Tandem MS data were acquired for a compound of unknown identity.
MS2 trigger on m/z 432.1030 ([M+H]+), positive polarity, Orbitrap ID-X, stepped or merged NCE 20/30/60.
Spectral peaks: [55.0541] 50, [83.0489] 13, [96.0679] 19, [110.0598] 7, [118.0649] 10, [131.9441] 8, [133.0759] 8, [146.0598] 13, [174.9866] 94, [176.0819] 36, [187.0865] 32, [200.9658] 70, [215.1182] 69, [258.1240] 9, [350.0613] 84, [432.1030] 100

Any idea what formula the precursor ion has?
C19H23BrN5O2+
Proposed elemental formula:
C19H22BrN5O2
Which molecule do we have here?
N-(3-{N-[(4-bromo-1,3-dimethyl-1H-pyrazol-5-yl)carbonyl]ethanehydrazonoyl}phenyl)cyclobutanecarboxamide
Candidate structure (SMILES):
CC(=NNC(=O)c1c(Br)c(C)nn1C)c1cccc(NC(=O)C2CCC2)c1
